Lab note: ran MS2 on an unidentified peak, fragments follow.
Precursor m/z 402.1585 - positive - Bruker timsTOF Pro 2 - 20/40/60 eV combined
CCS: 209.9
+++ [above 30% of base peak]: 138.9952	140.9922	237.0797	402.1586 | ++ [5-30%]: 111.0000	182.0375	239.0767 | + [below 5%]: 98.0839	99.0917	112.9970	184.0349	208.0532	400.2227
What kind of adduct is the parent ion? [M+H]+. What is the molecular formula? C21H24ClN3O3. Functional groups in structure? amide; methoxy; tertiary amine; benzene ring; piperazine; aryl chloride. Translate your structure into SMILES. COc1ccccc1NC(=O)CCN1CCN(C(=O)c2ccc(Cl)cc2)CC1.
